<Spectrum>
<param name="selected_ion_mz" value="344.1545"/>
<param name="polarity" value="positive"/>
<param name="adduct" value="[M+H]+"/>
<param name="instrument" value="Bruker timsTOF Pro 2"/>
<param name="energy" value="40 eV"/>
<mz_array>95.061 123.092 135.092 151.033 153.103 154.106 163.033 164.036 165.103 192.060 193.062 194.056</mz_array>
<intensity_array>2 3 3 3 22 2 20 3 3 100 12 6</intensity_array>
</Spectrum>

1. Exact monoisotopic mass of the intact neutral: 343.1467
2. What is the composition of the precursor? C17H22N5OS+
3. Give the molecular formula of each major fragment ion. 192.060 C9H10N3S+, 165.103 C9H13N2O+, 163.033 C8H7N2S+, 153.103 C8H13N2O+, 151.033 C7H7N2S+
4. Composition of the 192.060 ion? C9H10N3S+
5. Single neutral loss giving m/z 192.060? C8H12N2O
6. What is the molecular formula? C17H21N5OS
7. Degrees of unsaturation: 10
8. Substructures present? aniline nitrogen, thiophene, pyrazole, pyrimidine
9. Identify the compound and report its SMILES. s1cc(C)c2c(NCC3CCOC3c3ccnn3C)nc(C)nc12
